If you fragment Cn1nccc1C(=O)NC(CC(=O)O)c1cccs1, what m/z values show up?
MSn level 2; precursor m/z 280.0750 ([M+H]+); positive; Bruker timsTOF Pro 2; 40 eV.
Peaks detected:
**Tall** 83.061 [C4H7N2+], 113.006, 126.067 [C5H8N3O+]
**Medium** 85.011 [C4H5S+], 109.039 [C5H5N2O+], 111.028 [C6H7S+], 138.001 [C6H4NOS+]
**Short** 94.042 [C4H4N3+], 115.001, 143.006
CCS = 165.0
